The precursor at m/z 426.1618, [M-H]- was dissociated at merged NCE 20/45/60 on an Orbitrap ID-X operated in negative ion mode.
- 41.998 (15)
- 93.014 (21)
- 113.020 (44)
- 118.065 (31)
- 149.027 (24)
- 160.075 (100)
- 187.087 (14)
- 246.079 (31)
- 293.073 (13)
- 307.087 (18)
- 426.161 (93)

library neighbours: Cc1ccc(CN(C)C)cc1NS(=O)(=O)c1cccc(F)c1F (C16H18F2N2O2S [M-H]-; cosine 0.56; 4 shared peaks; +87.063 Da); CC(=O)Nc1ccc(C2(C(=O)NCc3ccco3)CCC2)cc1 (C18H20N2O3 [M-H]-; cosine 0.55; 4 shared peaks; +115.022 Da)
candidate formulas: C16H29NO12 (+0.2 ppm), C18H26FN5O4S (+0.3 ppm), C23H23F2N3O3 (-3.9 ppm); 73 CHNOPSFCl formulas within 5 ppm
formula: C23H23F2N3O3
diagnostic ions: 41.998 = cyanate
rdbe: 13
groups: amide, benzene ring, pyrrolidine, aryl fluoride
smiles: C1c2ccc(NC(C)=O)cc2CN(C(=O)c2c(F)cccc2F)C1C(=O)N1CCCC1
name: N-[2-(2,6-DIFLUOROBENZOYL)-3-(PYRROLIDINE-1-CARBONYL)-1,2,3,4-TETRAHYDROISOQUINOLIN-7-YL]ACETAMIDE
